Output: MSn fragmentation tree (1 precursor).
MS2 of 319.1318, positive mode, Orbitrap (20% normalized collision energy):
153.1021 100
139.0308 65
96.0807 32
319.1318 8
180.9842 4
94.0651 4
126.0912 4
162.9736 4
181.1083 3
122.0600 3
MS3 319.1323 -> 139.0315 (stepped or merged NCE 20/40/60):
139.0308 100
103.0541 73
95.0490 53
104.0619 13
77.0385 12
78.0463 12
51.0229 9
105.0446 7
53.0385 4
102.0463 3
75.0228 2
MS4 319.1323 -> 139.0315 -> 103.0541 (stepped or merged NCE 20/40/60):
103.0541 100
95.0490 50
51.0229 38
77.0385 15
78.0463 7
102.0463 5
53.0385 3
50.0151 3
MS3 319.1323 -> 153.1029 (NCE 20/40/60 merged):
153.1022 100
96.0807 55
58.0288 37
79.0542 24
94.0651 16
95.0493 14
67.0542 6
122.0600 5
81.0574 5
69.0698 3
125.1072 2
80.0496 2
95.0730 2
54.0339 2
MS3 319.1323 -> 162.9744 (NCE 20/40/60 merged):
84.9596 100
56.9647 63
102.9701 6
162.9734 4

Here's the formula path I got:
C16H20ClN4O+ -(C8H12N4O)-> C8H8Cl+ -(ClH)-> C8H7+
adduct: [M+H]+
formula: C16H19ClN4O
smiles: CC(c1ccc(Cl)cc1)N(C)C(=O)C1CCc2n[nH]nc2C1
